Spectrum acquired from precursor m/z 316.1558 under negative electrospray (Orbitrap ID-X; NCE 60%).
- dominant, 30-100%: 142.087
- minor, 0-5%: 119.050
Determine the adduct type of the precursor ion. [M-H]-
What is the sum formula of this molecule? C18H23NO4
Can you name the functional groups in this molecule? carboxylic acid, amide, benzene ring, piperidine
Resolved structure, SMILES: CC1CC(C(=O)O)CN(C(=O)Cc2ccc3c(c2)CCCO3)C1
